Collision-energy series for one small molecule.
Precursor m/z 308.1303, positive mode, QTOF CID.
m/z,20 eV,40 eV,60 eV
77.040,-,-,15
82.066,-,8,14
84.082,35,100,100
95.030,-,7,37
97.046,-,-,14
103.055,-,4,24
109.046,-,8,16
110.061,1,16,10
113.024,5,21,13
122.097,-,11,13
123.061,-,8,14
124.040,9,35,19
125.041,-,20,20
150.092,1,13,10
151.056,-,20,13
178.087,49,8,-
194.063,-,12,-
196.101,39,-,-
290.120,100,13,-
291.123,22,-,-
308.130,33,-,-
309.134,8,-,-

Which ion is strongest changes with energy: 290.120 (C16H17FNO3+) at the low end, 84.082 (C5H10N+) at the high end.
Adduct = [M+H]+
Fragments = 290.120 C16H17FNO3+, 194.063 C10H9FNO2+, 151.056 C9H8FO+, 150.092 C9H12NO+, 125.041 C7H6FO+, 123.061 C8H8F+, 113.024 C5H5O3+, 109.046 C7H6F+
Formula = C16H18FNO4
Name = 2-[4-(4-fluorophenoxy)piperidine-1-carbonyl]cyclopropane-1-carboxylic acid
Smiles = O=C(O)C1CC1C(=O)N1CCC(Oc2ccc(F)cc2)CC1
